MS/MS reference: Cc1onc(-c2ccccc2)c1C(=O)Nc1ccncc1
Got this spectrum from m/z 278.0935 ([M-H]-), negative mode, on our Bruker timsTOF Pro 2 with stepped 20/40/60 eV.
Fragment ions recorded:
LARGE, > 30 % | 278.0932 [C16H12N3O2-] 158.0611 [C10H8NO-] 93.0456 [C5H5N2-]
MEDIUM, 5–30 % | 82.0299 [C4H4NO-] 184.0404 [C11H6NO2-] 116.0500 [C8H6N-] 115.0424 [C8H5N-]
